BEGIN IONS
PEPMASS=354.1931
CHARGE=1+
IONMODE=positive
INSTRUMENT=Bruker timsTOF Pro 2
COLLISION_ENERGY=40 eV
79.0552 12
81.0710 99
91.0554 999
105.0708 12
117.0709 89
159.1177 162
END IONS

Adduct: [M+H]+
Predicted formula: C19H23N5O2
Tentative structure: NC(=O)c1cn(C2CN(C(=O)C3CCC(c4ccccc4)CC3)C2)nn1
Substance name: 1-[1-(4-phenylcyclohexanecarbonyl)azetidin-3-yl]-1H-1,2,3-triazole-4-carboxamide
